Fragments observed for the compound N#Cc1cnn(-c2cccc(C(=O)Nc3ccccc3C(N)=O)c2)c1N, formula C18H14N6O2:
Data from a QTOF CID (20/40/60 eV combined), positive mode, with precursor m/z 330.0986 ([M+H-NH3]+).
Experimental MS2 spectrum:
90.034 (101, C6H4N+), 102.034 (30, C7H4N+), 117.045 (22, C7H5N2+), 118.053 (46, C7H6N2+), 129.045 (146), 141.045 (24, C9H5N2+), 146.024 (142, C8H4NO2+), 156.056 (358, C9H6N3+), 166.040 (22, C10H4N3+), 182.059 (37), 183.067 (334, C10H7N4+), 184.059 (110), 211.062 (343, C11H7N4O+), 312.088 (28, C18H10N5O+), 330.099 (999, C18H12N5O2+)
CCS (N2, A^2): 187.1
